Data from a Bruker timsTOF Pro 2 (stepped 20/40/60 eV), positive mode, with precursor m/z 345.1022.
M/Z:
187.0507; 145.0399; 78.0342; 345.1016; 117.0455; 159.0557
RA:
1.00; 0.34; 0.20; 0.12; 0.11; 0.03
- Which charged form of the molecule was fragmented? [M+H]+
- If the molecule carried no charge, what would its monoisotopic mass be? 344.0943
- Molecular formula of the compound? C16H16N4O3S
- Elemental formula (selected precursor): C16H17N4O3S+
- Can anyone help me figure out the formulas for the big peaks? 187.0507 C10H7N2O2+, 145.0399 C8H5N2O+, 78.0342 C5H4N+
- How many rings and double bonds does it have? 11
- Canonical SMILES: C(=O)(c1c(-c2ccccn2)noc1C)N(C)Cc1cc(OC)ns1
